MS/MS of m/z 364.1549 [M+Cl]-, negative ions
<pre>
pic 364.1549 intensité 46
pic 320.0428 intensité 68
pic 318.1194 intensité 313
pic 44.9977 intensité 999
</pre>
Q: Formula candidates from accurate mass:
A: C9H25ClFN9O (+0.1 ppm), C17H23N5O2 (+1.0 ppm), C12H23F4N5O (+4.9 ppm); 13 CHNOPSFCl formulas within 5 ppm
Q: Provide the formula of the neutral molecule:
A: C17H23N5O2
Q: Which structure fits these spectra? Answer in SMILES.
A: COc1ccc(-c2cn(CC(=O)NC3CCCCCC3)nn2)cn1
Q: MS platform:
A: Orbitrap ID-X
Q: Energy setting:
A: 15% (normalized)
